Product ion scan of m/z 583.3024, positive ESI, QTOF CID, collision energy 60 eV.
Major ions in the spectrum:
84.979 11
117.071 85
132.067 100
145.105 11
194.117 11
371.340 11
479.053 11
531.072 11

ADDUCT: [2M+H]+
FORMULA: C16H21NO4
SMILES: Cc1ccc(CCC(=O)N2CCOCC2C(=O)O)c(C)c1
